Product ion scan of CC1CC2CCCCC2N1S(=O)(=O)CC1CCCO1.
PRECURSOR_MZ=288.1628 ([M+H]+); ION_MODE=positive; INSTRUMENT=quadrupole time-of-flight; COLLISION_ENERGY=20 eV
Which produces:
intense: 192.0696 [C7H14NO3S+], 288.1636 [C14H26NO3S+], 123.1178 [C9H15+], 149.0278 [C5H9O3S+]
moderate: 81.0707 [C6H9+], 166.0542 [C5H12NO3S+]
faint: 128.1080, 224.2019
CCS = 160.1
